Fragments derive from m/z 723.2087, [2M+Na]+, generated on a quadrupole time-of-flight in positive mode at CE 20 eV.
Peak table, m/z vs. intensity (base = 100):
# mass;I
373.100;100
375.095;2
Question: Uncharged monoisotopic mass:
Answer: 350.1100
Question: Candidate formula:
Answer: C17H19FN2O3S
